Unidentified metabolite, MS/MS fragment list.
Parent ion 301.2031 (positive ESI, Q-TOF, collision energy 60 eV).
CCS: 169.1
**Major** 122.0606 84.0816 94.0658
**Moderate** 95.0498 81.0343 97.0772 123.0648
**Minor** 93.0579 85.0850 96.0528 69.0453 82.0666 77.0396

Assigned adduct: [M+H]+. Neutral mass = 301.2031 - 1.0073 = 300.1958 Da.
We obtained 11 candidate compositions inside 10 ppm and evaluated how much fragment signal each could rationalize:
C14H25FN4O2 -1.1 ppm, 98%
C17H24N4O +2.7 ppm, 98%
C15H29N2O2P -2.8 ppm, 97%
C14H28N4OS -8.5 ppm, 98%
Parsimony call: C17H24N4O (+2.7 ppm, RDBE 8) beats C14H25FN4O2, which covers the fragments equally but needs more heteroatom kinds.
Top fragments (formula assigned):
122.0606 C7H8NO+, loss of C10H17N3
97.0772 C5H9N2+, loss of C12H16N2O
94.0658 C6H8N+, loss of C11H17N3O
93.0579 C6H7N+, loss of C11H18N3O
84.0816 C5H10N+, loss of C12H15N3O; tetrahydropyridinium (piperidine type)
Which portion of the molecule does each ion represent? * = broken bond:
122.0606 *Cc1nc(C)ccc1O
97.0772 *c1nccn1CC
93.0579 *c1ccc(C)nc1*
84.0816 *C1CCCCN1*
Pretty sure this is CCn1ccnc1C1CCCCN1Cc1nc(C)ccc1O - formula checks out as C17H24N4O.
